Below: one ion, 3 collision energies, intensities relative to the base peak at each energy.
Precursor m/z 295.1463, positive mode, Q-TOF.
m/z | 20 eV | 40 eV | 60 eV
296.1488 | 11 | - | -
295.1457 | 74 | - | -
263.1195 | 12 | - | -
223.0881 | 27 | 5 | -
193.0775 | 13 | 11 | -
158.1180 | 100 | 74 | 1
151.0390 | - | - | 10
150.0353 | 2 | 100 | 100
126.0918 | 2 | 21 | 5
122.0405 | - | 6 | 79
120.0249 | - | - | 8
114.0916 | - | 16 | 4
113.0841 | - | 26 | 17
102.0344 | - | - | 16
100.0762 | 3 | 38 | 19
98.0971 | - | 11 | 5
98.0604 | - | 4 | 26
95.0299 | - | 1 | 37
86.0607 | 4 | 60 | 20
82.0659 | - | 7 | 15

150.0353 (C8H5FNO+) becomes the base peak at high energy, while 158.1180 (C8H16NO2+) holds that role at low energy.
Question: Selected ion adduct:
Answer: [M+H]+
Question: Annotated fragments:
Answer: 263.1195 C14H16FN2O2+, 223.0881 C11H12FN2O2+, 193.0775 C10H10FN2O+, 158.1180 C8H16NO2+, 150.0353 C8H5FNO+, 126.0918 C7H12NO+, 122.0405 C7H5FN+, 114.0916 C6H12NO+
Question: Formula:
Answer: C15H19FN2O3
Question: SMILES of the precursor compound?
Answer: COCC1(C)CN(Cc2nc3cc(F)ccc3o2)CCO1
Question: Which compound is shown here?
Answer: 5-fluoro-2-{[2-(methoxymethyl)-2-methylmorpholin-4-yl]methyl}-1,3-benzoxazole
